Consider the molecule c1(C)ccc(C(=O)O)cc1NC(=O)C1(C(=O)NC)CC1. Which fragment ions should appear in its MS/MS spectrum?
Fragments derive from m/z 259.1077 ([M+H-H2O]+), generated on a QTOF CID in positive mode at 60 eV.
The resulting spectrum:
intense (30-100%) at m/z 77.0391 [C6H5+],104.0496 [C7H6N+].
moderate (5-30%) at m/z 78.0324 [C5H4N+],102.0334 [C7H4N+],127.0536,160.0393 [C9H6NO2+].
faint (0-5%) at m/z 69.0338 [C4H5O+],91.0554 [C7H7+],106.0652 [C7H8N+],115.0522.
CCS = 158.7
